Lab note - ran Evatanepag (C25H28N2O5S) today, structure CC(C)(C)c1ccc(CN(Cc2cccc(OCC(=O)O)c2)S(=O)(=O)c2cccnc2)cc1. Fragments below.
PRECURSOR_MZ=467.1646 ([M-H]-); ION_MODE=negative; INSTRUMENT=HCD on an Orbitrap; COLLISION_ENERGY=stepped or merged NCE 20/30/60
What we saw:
mass:63.9619 y:3 ion:O2S- / mass:64.9697 y:15 ion:HO2S- / mass:107.0497 y:4 ion:C7H7O- / mass:141.9963 y:13 ion:C5H4NO2S- / mass:239.1545 y:2 / mass:303.1158 y:100 ion:C16H19N2O2S-
mass:409.1570 y:92 ion:C23H25N2O3S- / mass:467.1626 y:78 ion:C25H27N2O5S-
